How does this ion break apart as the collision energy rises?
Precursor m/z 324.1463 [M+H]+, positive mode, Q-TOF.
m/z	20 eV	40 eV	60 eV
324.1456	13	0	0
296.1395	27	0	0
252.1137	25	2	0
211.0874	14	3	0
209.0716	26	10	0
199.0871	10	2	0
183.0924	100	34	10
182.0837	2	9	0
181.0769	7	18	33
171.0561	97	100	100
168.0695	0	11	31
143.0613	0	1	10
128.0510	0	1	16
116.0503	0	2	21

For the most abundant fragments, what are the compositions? 128.0510 C9H6N+. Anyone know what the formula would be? C17H17N5O2. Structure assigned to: rac-N-[(1R,2R)-2-hydroxycyclobutyl]-5-methyl-1-(quinolin-5-yl)-1H-1,2,3-triazole-4-carboxamide. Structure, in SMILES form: Cc1c(C(=O)NC2CCC2O)nnn1-c1cccc2ncccc12.
